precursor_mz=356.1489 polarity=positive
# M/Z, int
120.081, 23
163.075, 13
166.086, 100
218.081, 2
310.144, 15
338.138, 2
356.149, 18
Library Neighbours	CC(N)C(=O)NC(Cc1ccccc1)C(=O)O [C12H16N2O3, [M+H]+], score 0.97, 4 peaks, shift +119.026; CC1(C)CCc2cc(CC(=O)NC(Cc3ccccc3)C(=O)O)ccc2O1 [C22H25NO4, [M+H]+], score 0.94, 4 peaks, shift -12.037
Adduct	[M+H]+
Formula	C20H21NO5
Precursor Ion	C20H22NO5+
Rdbe	11
Smiles	O=C(Cc1ccc2c(c1)OCCCO2)NC(Cc1ccccc1)C(=O)O
Instrument	Orbitrap ID-X
Collision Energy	NCE 15%
